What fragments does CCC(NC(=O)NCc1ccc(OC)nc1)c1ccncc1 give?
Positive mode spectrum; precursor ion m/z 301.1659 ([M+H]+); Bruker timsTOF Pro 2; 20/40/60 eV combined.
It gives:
79.042 | 11 / 80.050 | 7 / 107.061 | 10 / 108.046 | 3 / 108.071 | 13 / 122.061 | 11 / 133.041 | 3 / 134.049 | 15 / 135.093 | 10 / 137.108 | 3 / 139.088 | 6 / 163.088 | 41 / 165.067 | 16 / 179.106 | 7 / 301.167 | 100
CCS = 172.1
